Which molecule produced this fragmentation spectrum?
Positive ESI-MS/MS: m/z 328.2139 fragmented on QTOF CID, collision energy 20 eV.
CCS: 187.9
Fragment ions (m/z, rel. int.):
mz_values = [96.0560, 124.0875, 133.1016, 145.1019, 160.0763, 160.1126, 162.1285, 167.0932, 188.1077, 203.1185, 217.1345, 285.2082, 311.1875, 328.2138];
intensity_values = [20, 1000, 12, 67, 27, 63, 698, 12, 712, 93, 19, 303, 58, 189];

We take [M+H]+, so the intact neutral weighs 328.2139 - 1.0073 = 327.2066 Da.
Considering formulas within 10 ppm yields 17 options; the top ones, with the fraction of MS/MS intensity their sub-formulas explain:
C15H26FN5O2 -1.3 ppm, 72%
C18H25N5O +2.2 ppm, 100%
C16H30N3O2P -2.9 ppm, 60%
C15H29N5OS -8.1 ppm, 61%
Fragment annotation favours C18H25N5O, with a +2.2 ppm error and RDBE of 9.
Given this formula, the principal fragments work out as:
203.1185 C12H15N2O+, loss of C6H11N3
188.1077 C12H14NO+, loss of C6H12N4
162.1285 C11H16N+, loss of C7H10N4O
145.1019 C11H13+, loss of C7H13N5O
124.0875 C6H10N3+, loss of C12H16N2O
All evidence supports C18H25N5O with the connectivity CCn1nc(C)c(CNC(=O)N2CCc3cc(CC)ccc3C2)n1.
